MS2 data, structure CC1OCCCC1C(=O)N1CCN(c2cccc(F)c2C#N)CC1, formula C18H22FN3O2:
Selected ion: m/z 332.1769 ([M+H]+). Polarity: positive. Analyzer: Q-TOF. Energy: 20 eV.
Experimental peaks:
99.081 31 C6H11O+
127.076 22 C7H11O2+
206.110 75 C11H13FN3+
232.089 6 C12H11FN3O+
314.168 3 C18H21FN3O+
332.178 100 C18H23FN3O2+
Ion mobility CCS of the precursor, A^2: 176.0
